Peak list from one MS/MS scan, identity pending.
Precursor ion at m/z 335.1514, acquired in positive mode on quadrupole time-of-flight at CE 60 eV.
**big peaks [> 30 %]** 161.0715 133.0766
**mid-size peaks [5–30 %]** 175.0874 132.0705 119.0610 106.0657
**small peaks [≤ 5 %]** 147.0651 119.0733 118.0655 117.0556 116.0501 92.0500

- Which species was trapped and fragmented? [M+H]+
- Formula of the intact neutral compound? C19H18N4O2
- Structure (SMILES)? O=C(CCn1cnc2ccccc21)Nc1ccc2c(c1)CCC(=O)N2
